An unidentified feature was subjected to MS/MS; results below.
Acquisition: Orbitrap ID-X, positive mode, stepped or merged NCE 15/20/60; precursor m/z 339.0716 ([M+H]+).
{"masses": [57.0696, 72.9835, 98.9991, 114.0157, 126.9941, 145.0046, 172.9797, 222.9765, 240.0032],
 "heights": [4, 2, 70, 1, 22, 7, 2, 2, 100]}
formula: C13H14ClF3N2O3
smiles: CCC(C)NC(=O)NC1(C(F)(F)F)Oc2ccc(Cl)cc2O1
